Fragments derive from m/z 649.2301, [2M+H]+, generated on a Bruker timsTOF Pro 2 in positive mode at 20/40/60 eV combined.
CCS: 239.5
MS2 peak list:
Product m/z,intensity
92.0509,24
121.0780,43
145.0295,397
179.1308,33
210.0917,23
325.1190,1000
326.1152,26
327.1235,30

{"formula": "C18H16N2O4", "smiles": "O=C(O)CCN(Cc1cccnc1)C(=O)c1coc2ccccc12", "name": "3-[1-(1-benzofuran-3-yl)-N-[(pyridin-3-yl)methyl]formamido]propanoic acid"}
